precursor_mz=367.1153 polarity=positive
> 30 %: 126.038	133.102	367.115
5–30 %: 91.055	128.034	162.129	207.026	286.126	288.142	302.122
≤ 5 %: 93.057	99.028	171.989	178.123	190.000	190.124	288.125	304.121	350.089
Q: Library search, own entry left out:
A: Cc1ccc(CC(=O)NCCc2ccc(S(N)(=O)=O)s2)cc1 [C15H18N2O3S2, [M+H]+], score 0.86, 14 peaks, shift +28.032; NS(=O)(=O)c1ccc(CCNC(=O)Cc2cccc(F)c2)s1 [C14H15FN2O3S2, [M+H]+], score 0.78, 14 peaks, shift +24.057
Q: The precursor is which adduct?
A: [M+H]+
Q: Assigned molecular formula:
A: C17H22N2O3S2
Q: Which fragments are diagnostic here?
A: 91.055 = benzyl/tropylium
Q: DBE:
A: 8
Q: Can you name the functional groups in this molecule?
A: amide; sulfonamide; benzene ring; thiophene
Q: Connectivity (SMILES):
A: CCCC(C(=O)NCCc1ccc(S(N)(=O)=O)s1)c1ccccc1
Q: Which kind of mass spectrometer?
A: Bruker timsTOF Pro 2
Q: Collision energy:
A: 20 eV
Q: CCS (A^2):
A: 181.9
